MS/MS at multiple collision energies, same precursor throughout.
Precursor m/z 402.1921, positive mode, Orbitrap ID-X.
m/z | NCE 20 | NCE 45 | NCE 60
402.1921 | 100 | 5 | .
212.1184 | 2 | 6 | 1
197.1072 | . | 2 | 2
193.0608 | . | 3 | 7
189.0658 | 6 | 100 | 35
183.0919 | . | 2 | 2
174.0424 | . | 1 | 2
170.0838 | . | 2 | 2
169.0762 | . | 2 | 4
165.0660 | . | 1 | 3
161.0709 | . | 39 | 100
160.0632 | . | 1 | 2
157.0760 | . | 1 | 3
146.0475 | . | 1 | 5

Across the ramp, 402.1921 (C23H24N5O2+) is the base peak at the low end and 161.0709 (C9H9N2O+) at the high end.
1. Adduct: [M+H]+
2. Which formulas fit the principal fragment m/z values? 189.0658 C10H9N2O2+, 161.0709 C9H9N2O+
3. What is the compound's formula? C23H23N5O2
4. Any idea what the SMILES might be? Cn1c(=O)c2ccc(C(=O)N3CCC(c4ccc5cccnc5n4)CC3)cc2n1C
